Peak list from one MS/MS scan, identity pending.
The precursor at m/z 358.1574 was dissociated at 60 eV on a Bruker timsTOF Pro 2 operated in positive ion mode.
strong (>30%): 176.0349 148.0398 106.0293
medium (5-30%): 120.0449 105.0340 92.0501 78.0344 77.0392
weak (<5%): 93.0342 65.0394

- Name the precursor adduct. [M+H]+
- Based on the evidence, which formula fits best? C19H20FN3O3
- Structure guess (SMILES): N(CC(c1cccc(F)c1)N(C)C)C(=O)c1ccc2c(c1)OCC(=O)N2
